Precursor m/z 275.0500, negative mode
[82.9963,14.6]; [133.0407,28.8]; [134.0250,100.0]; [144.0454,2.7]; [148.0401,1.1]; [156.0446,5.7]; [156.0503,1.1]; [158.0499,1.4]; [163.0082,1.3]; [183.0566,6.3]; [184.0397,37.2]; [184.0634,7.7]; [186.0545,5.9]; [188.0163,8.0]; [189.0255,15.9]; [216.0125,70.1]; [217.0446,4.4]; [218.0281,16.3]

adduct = [M-H]-
candidate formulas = C13H12N2O3S (+1.5 ppm), C16H8F4 (+3.9 ppm), C11H9FN6S (-7.5 ppm), C8H18FO5PS (-8.6 ppm); 48 CHNOPSFCl formulas within 10 ppm
formula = C13H12N2O3S
rdbe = 9
smiles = NC(=O)COc1cccc(NC(=O)c2ccsc2)c1
instrument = Bruker timsTOF Pro 2
collision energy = 40 eV
ccs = 163.8
